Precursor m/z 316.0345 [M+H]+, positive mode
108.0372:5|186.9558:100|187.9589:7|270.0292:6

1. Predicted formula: C13H15BrFNO2
2. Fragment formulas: 270.0292 C12H14BrFN+, 186.9558 C7H5BrF+, 108.0372 C7H5F+
3. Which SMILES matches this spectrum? O=C(O)C1CCCN(Cc2cc(F)ccc2Br)C1
4. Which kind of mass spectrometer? Bruker timsTOF Pro 2
5. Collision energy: 40 eV
6. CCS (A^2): 157.4
